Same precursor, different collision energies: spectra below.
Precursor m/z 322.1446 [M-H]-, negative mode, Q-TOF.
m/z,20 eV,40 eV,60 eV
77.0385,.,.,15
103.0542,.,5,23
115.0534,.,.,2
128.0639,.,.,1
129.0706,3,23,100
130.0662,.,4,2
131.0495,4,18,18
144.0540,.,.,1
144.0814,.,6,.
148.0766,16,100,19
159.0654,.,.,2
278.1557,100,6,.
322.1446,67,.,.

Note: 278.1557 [C19H20NO-] is the top peak at low CE, replaced by 129.0706 [C10H9-] once the energy is high.
FRAGMENTS	278.1557 C19H20NO-; 148.0766 C9H10NO-; 131.0495 C9H7O-; 129.0706 C10H9-; 103.0542 C8H7-; 77.0385 C6H5-
FORMULA	C20H21NO3
SMILES	CC1Cc2ccccc2C1NC(=O)CCc1ccccc1C(=O)O
